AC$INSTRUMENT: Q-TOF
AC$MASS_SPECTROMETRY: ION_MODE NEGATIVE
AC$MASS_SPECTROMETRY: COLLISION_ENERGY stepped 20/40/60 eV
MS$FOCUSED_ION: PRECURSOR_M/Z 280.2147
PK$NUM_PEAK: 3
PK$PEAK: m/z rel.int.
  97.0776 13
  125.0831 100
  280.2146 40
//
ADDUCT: [M-H]-
CANDIDATE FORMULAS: C14H27N5O (+1.5 ppm), C11H28FN5O2 (-2.6 ppm)
FORMULA: C14H27N5O
SMILES: CC(C(=O)NC(C)C(C)(C)C)n1nnnc1C(C)(C)C
